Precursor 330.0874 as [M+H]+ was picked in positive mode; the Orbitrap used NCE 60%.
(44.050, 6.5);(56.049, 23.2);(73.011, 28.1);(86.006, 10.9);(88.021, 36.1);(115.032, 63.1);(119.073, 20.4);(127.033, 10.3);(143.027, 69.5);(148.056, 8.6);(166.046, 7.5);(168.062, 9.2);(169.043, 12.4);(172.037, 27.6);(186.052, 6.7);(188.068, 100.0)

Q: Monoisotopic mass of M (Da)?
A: 329.0810
Q: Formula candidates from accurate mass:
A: C14H14F3N3OS (-2.6 ppm), C10H17ClFN3O6 (+3.4 ppm), C12H8FN9O2 (+4.9 ppm); 37 CHNOPSFCl formulas within 5 ppm
Q: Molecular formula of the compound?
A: C14H14F3N3OS
Q: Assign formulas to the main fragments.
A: 188.068 C9H9F3N+, 143.027 C5H7N2OS+, 115.032 C4H7N2S+
Q: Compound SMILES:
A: O=C1CSC(N2CCN(c3cccc(C(F)(F)F)c3)CC2)=N1
